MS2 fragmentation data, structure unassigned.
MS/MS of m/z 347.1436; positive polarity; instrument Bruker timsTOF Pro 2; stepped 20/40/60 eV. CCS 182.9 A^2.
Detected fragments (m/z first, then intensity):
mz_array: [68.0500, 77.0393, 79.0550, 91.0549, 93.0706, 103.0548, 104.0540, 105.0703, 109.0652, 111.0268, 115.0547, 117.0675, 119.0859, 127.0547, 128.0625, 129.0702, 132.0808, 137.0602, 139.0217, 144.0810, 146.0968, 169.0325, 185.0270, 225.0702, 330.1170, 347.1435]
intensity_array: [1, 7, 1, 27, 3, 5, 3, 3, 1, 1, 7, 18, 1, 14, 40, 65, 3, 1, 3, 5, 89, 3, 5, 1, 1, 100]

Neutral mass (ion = [M+H]+): 347.1436 - 1.0073 = 346.1363 Da.
Accurate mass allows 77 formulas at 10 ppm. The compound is C18H22N2O3S (+3.5 ppm, 9 rings plus double bonds).
Diagnostic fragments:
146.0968 C10H12N+, loss of C8H11NO3S
129.0702 C10H9+, loss of C8H14N2O3S
128.0625 C10H8+, loss of C8H15N2O3S
127.0547 C10H7+, loss of C8H16N2O3S
91.0549 C7H7+, loss of C11H16N2O3S; benzyl/tropylium
Assign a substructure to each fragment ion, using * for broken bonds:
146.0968 *C1CNCC1c1ccccc1
Verdict: COc1ccc(C)cc1S(=O)(=O)NC1CNCC1c1ccccc1 (formula C18H22N2O3S).
